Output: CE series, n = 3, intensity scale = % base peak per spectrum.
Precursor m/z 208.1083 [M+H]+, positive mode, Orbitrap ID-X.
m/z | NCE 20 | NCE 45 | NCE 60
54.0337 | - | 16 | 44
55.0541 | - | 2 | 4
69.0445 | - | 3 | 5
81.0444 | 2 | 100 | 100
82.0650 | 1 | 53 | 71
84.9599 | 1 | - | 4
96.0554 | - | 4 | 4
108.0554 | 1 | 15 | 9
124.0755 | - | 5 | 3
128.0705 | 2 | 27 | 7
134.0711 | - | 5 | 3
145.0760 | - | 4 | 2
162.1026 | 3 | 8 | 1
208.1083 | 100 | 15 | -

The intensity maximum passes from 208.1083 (C10H14N3O2+) at low energy to 81.0444 (C4H5N2+) at high energy.
Fragments: 128.0705 C6H10NO2+, 108.0554 C5H6N3+, 82.0650 C5H8N+, 81.0444 C4H5N2+, 54.0337 C3H4N+
Formula: C10H13N3O2
Smiles: O=C(O)C1CCN(c2cnccn2)CC1
